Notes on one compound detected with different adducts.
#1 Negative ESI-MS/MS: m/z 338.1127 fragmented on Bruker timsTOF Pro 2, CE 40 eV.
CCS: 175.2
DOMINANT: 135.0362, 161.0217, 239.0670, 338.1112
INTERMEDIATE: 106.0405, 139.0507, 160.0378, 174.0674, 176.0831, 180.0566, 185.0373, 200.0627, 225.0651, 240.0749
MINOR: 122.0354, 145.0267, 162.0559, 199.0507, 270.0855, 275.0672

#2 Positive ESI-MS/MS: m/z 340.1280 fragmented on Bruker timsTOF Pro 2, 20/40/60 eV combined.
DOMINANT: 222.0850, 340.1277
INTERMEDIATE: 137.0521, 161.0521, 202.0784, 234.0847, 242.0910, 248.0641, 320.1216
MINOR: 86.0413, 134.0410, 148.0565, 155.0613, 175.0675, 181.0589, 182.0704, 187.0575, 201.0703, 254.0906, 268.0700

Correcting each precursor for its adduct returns 339.1200 from 338.1127 as [M-H]-, 339.1207 from 340.1280 as [M+H]+.
{"formula": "C16H16F3N3O2", "fragments": "from the [M+H]+ precursor, 320.1216 C16H16F2N3O2+; 242.0910 C11H11F3N3+", "name": "N-{3-methyl-1-[2-(trifluoromethyl)phenyl]-1H-pyrazol-5-yl}oxolane-3-carboxamide", "smiles": "Cc1cc(NC(=O)C2CCOC2)n(-c2ccccc2C(F)(F)F)n1"}
